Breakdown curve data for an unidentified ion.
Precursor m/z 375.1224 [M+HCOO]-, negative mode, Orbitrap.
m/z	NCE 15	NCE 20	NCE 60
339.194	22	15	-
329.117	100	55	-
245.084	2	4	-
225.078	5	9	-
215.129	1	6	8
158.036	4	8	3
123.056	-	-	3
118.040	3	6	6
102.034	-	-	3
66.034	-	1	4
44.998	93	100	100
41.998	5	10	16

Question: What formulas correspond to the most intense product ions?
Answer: 329.117 C15H14FN6O2-; 41.998 CNO-
Question: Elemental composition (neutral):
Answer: C15H15FN6O2
Question: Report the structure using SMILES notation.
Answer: Cc1noc(C2CC(F)CN2C(=O)Cn2nnc3ccccc32)n1
